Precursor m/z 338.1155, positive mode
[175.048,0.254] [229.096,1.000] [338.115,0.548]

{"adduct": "[M+H]+", "candidate_formulas": "C15H16FN3O5 (+2.4 ppm), C13H18F3N3O2S (+3.1 ppm), C8H16F5N7S (-7.7 ppm); 70 CHNOPSFCl formulas within 10 ppm", "formula": "C13H18F3N3O2S", "smiles": "CN(C1CCN(c2cc(C(F)(F)F)ccn2)CC1)S(C)(=O)=O", "name": "N-methyl-N-{1-[4-(trifluoromethyl)pyridin-2-yl]piperidin-4-yl}methanesulfonamide", "instrument": "Bruker timsTOF Pro 2", "collision_energy": "20 eV", "ccs": "167.8"}
